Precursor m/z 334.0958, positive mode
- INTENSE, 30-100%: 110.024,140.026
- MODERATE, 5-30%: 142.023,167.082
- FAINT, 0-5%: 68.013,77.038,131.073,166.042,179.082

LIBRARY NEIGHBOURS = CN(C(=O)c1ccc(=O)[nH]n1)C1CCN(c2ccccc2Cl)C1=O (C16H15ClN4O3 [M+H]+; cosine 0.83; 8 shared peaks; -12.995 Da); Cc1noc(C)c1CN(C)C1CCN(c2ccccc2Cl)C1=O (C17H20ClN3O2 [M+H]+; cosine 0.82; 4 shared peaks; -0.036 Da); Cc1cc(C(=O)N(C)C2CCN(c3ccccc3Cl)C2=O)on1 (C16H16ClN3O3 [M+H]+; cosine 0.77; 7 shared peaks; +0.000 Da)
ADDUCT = [M+H]+
FORMULA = C16H16ClN3O3
PRECURSOR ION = C16H17ClN3O3+
SMILES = Cc1ocnc1C(=O)N(C)C1CCN(c2ccccc2Cl)C1=O
INSTRUMENT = Bruker timsTOF Pro 2
COLLISION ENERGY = 40 eV
CCS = 172.3
